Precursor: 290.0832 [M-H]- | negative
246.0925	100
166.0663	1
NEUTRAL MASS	291.0895
FORMULA	C18H13NO3
SMILES	c1(C=C2CCc3c2nc2ccccc2c3C(=O)O)ccco1
INSTRUMENT	Orbitrap ID-X
COLLISION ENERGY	NCE 30
